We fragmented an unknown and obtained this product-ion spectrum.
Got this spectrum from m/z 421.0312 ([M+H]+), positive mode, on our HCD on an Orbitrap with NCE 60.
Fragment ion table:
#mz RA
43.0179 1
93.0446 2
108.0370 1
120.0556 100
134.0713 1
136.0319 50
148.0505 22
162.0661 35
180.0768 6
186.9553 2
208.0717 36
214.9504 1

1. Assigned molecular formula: C17H14BrFN4O3
2. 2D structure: Cc1oc(-c2cnn(C)c2)nc1C(=O)NC1COc2cc(F)c(Br)cc21
